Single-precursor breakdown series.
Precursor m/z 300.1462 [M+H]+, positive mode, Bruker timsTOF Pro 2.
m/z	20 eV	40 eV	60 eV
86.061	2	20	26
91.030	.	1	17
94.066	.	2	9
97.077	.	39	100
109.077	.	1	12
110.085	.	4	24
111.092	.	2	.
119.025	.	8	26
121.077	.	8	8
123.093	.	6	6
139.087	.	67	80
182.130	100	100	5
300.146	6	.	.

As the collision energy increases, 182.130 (C9H16N3O+) gives way to 97.077 (C5H9N2+) as the dominant ion.
- Formula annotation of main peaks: 182.130 C9H16N3O+, 139.087 C7H11N2O+, 119.025 C6H3N2O+, 110.085 C6H10N2+, 109.077 C6H9N2+, 97.077 C5H9N2+, 91.030 C5H3N2+, 86.061 C4H8NO+
- Candidate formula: C15H17N5O2
- Report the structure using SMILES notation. Cc1n[nH]c(C)c1C1COCCN1C(=O)c1ccc(C#N)[nH]1
